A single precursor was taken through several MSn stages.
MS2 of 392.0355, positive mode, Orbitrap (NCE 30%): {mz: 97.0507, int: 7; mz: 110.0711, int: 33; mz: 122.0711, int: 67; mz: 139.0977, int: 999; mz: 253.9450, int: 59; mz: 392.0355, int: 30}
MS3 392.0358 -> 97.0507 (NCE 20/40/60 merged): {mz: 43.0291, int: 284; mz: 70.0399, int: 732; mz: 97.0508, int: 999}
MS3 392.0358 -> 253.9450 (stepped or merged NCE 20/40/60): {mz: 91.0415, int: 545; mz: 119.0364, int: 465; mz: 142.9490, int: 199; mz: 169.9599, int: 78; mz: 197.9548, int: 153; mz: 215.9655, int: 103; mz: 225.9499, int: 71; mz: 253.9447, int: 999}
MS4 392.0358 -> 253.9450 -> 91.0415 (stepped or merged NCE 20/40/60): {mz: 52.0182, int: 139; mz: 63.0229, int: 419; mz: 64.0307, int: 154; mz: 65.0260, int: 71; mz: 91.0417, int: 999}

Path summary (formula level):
C15H15BrN5O3+ -(C12H10BrNO3)-> C3H5N4+
C15H15BrN5O3+ -(C6H10N4)-> C9H5BrNO3+
Question: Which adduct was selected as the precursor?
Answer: [M+H]+
Question: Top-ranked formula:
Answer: C15H14BrN5O3
Question: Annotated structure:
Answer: O=C1COc2cc(Br)cc(C(=O)NCc3nncn3C3CC3)c2N1
